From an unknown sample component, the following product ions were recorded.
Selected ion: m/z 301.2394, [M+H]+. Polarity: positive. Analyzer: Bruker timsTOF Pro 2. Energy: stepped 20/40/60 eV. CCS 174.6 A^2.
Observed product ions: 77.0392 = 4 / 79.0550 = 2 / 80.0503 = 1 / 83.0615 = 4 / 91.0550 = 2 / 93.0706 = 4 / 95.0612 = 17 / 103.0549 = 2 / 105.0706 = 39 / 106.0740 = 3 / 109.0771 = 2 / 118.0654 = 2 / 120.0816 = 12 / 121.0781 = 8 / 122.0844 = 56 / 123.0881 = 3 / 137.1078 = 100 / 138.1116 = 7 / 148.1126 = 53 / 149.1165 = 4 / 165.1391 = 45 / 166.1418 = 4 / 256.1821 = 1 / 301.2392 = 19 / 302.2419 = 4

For [M+H]+ the neutral molecule weighs 301.2394 - 1.0073 = 300.2321.
10 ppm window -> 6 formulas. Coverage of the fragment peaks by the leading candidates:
C15H29FN4O -1.4 ppm, 63%
C18H28N4 +2.4 ppm, 91%
C17H33ClN2 -3.7 ppm, 3%
C8H26F2N10 +3.8 ppm, 42%
C15H32N4S -8.8 ppm, 61%
The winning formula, C18H28N4, shows a +2.4 ppm deviation and RDBE 7.
Main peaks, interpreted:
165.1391 C10H17N2+, loss of C8H12N2
148.1126 C10H14N+, loss of C8H15N3
137.1078 C8H13N2+, loss of C10H16N2
122.0844 C7H10N2+, loss of C11H19N2
105.0706 C8H9+, loss of C10H20N4
Rough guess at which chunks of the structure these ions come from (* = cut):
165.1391 *NCc1ccccc1CN(C)C
148.1126 *Cc1ccccc1CN(C)C
137.1078 *Cc1c[nH]nc1C(C)(C)C
122.0844 *c1c[nH]nc1C(C)(C)C
Result: [(3-tert-butyl-1H-pyrazol-4-yl)methyl]({2-[(dimethylamino)methyl]phenyl}methyl)amine | C18H28N4 | CN(C)Cc1ccccc1CNCc1c[nH]nc1C(C)(C)C
